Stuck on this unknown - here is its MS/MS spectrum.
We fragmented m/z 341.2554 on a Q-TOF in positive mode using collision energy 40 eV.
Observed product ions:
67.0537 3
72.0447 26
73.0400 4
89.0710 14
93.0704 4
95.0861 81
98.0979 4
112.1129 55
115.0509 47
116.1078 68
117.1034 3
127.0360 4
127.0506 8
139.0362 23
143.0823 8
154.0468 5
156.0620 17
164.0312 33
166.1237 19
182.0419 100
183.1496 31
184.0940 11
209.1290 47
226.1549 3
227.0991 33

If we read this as [M+H]+, the neutral should be 341.2554 - 1.0073 = 340.2481 Da.
14 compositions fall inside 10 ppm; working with C17H32N4O3 (+2.0 ppm; RDBE 4).
The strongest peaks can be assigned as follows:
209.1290 C11H17N2O2+, loss of C6H16N2O
183.1496 C10H19N2O+, loss of C7H14N2O2
116.1078 C6H14NO+, loss of C11H19N3O2
115.0509 C4H7N2O2+, loss of C13H26N2O
112.1129 C7H14N+, loss of C10H19N3O3
95.0861 C7H11+, loss of C10H22N4O3
72.0447 C3H6NO+, loss of C14H27N3O2
Fragmentation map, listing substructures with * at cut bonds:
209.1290 *C(=O)NCCC(=O)NCC1(*)CCCCC1
183.1496 *NCCC(=O)NCC1(*)CCCCC1
116.1078 *N1CCOC(C)(C)C1
115.0509 *C(=O)CCNC(N)=O
Answer: C17H32N4O3, CC1(C)CN(C2(CNC(=O)CCNC(N)=O)CCCCC2)CCO1
